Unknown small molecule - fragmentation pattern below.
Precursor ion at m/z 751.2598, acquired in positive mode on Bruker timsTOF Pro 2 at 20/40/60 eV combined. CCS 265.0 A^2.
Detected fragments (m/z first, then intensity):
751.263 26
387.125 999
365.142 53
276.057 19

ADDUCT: [2M+Na]+
FORMULA: C17H18F2N4O3
SMILES: Cc1c(C(=O)N2CCCC(C(=O)O)C2)nnn1Cc1ccc(F)cc1F
